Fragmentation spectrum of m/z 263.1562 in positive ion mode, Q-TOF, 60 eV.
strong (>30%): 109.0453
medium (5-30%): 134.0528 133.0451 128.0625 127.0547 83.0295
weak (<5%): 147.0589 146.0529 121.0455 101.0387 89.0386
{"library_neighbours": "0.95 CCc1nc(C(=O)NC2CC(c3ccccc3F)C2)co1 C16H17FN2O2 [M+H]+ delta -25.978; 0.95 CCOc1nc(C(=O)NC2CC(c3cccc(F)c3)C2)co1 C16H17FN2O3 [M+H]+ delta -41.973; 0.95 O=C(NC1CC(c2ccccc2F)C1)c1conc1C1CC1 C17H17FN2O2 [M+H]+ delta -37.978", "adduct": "[M+H]+", "neutral_mass": "262.1481", "formula": "C15H19FN2O", "fragments": "134.0528 C9H7F+, 133.0451 C9H6F+, 109.0453 C7H6F+", "diagnostic_ions": "109.0453 = fluorobenzyl", "smiles": "NC(=O)C1CCN(CC2CC2c2ccc(F)cc2)C1"}
